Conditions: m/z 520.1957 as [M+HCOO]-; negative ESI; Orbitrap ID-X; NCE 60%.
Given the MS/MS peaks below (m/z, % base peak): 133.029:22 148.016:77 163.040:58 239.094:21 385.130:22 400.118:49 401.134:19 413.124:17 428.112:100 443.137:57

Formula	C28H29NO6
Fragments	443.137 C26H21NO6-, 133.029 C8H5O2-
Rdbe	15
Groups	amide; methoxy; benzene ring
Smiles	COc1cc(C=Cc2ccc(NC(=O)C=Cc3cc(OC)c(OC)c(OC)c3)cc2)cc(OC)c1
Name	STAT3-IN-1
